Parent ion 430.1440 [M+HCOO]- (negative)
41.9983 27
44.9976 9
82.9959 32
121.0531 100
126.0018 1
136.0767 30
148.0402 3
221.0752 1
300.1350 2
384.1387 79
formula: C20H23N3O3S
precursor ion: C21H24N3O5S-
fragments: 384.1387 C20H22N3O3S-, 136.0767 C8H10NO-, 121.0531 C7H7NO-, 82.9959 C4H3S-, 41.9983 CNO-
neutral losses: CH2O2 (formic acid from the adduct) to 384.1387
smiles: COc1ccc(C)cc1NC(=O)N1CC2CC(NC(=O)c3cccs3)C1C2
instrument: Orbitrap ID-X, MSn scans merged into one pseudo-MS2
collision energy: stepped or merged NCE 15/20/40/60
